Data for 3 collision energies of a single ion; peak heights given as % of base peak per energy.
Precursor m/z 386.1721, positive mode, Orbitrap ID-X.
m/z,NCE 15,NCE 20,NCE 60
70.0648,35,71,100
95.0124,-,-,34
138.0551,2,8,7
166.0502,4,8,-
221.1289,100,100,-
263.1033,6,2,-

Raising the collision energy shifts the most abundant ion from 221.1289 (C12H17N2O2+) to 70.0648 (C4H8N+).
Ionized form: [M+H]+
Anyone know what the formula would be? C20H23N3O5
Annotated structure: COc1ccc(NC(=O)C2CCCN2C(=O)C(C)NC(=O)c2ccco2)cc1
